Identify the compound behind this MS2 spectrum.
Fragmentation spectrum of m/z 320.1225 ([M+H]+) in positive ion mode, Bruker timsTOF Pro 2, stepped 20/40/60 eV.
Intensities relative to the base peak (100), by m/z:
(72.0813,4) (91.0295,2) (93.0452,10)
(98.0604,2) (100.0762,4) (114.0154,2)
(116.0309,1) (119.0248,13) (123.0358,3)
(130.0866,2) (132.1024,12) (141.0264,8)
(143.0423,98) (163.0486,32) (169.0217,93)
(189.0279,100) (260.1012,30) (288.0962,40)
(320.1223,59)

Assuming [M+H]+, subtracting the adduct gives 320.1225 - 1.0073 = 319.1152 Da for the neutral.
Formula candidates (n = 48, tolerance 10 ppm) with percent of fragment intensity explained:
C13H16F3N3O3 +2.7 ppm, 100%
C11H13N9O3 +3.4 ppm, 97%
C11H21N5O2S2 +4.9 ppm, 97%
A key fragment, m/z 123.0358, matches C6H4FN2+ derived from C13H16F3N3O3 and has no counterpart in C11H13N9O3.
Taking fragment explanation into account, C13H16F3N3O3 ranks highest (+2.7 ppm; RDBE 6).
Fragment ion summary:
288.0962 C12H13F3N3O2+, loss of methanol (CH4O)
260.1012 C11H13F3N3O+, loss of C2H4O2
189.0279 C7H4F3N2O+, loss of C6H13NO2
163.0486 C6H6F3N2+, loss of C7H11NO3
141.0264 C6H3F2N2+, loss of C7H14FNO3
132.1024 C6H14NO2+, loss of C7H3F3N2O
100.0762 C5H10NO+, loss of C8H7F3N2O2
93.0452 C5H5N2+, loss of C8H12F3NO3
72.0813 C4H10N+, loss of C9H7F3N2O3
Proposed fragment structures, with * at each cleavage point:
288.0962 *C(=O)C(C)(C)CNC(=O)Nc1ccc(C(F)(F)F)nc1
260.1012 *C(C)(C)CNC(=O)Nc1ccc(C(F)(F)F)nc1
189.0279 *C(=O)Nc1ccc(C(F)(F)F)nc1
163.0486 *Nc1ccc(C(F)(F)F)nc1
Confirmed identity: methyl 2,2-dimethyl-3-({[6-(trifluoromethyl)pyridin-3-yl]carbamoyl}amino)propanoate, C13H16F3N3O3, c1(C(F)(F)F)ccc(NC(=O)NCC(C)(C)C(=O)OC)cn1
